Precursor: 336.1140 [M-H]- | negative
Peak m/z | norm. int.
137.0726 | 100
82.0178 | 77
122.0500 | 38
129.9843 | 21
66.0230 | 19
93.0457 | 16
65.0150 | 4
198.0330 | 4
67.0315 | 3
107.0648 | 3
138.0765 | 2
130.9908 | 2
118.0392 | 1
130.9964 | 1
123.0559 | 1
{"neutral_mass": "337.1209", "candidate_formulas": "C14H19N5O3S (+1.2 ppm), C21H20ClNO (-6.1 ppm), C14H16FN5O4 (+7.8 ppm); 60 CHNOPSFCl formulas within 10 ppm", "formula": "C14H19N5O3S", "precursor_ion": "C14H18N5O3S-", "smiles": "CN(C)c1ncccc1OC1CCN(S(=O)(=O)c2c[nH]cn2)C1", "instrument": "Bruker timsTOF Pro 2", "collision_energy": "60 eV", "ccs": "178.1"}
